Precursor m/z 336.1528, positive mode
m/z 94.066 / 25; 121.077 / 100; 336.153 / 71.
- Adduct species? [M+H]+
- Identify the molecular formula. C17H19F2N3O2
- Ring/double-bond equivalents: 9
- Candidate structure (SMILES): C(F)(F)Oc1ccc(CN2CCc3nccc(N)c3C2)cc1OC
- Instrument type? Bruker timsTOF Pro 2
- Which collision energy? 20/40/60 eV combined
- Collision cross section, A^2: 180.4
